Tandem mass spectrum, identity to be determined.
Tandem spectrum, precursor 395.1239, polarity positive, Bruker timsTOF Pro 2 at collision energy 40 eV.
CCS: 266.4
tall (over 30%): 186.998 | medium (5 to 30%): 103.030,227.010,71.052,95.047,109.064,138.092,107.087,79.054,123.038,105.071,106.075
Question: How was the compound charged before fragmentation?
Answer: [M+H]+
Question: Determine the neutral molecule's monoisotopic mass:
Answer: 394.1174
Question: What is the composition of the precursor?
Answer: C16H22F3N2O4S+
Question: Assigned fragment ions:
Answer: 227.010 C6H6F3N2O2S+, 186.998 C6H4FN2O2S+, 95.047 C6H7O+
Question: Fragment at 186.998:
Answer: C6H4FN2O2S+
Question: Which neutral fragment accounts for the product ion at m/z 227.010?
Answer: C10H16O2
Question: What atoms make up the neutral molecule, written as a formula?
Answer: C16H21F3N2O4S
Question: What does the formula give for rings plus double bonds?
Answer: 6
Question: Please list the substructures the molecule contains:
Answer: alcohol; sulfonamide; pyridine; trifluoromethyl
Question: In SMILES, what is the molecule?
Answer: O=S(=O)(NC(C1CCCO1)C1(CO)CCC1)c1cccnc1C(F)(F)F
